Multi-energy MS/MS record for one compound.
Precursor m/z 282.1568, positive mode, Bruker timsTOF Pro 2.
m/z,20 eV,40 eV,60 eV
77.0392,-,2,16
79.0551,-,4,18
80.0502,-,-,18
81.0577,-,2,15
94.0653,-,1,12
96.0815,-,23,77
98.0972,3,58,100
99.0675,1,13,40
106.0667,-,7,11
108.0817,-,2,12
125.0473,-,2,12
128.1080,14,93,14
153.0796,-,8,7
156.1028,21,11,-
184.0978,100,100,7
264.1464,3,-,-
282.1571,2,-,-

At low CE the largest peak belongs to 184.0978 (C9H14NO3+); by high CE, 98.0972 (C6H12N+) is largest.
Question: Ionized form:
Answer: [M+H]+
Question: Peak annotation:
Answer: 184.0978 C9H14NO3+, 156.1028 C8H14NO2+, 128.1080 C7H14NO+, 125.0473 C4H5N4O+, 108.0817 C7H10N+, 106.0667 C7H8N+, 99.0675 C3H7N4+, 98.0972 C6H12N+
Question: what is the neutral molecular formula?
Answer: C12H19N5O3
Question: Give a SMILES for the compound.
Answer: COC1CCCCN(CC(=O)Nc2ncnn2C)C1=O
